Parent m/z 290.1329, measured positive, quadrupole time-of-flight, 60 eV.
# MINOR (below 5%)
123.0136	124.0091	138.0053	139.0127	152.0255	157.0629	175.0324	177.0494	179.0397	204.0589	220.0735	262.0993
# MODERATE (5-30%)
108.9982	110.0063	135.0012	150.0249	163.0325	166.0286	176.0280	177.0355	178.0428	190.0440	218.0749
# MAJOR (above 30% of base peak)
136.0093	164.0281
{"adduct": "[M+H]+", "neutral_mass": "289.1249", "precursor_ion": "C15H20N3OS+", "formula": "C15H19N3OS", "smiles": "C1CC(OC2CCC2)CCN1c1ncnc2sccc12"}
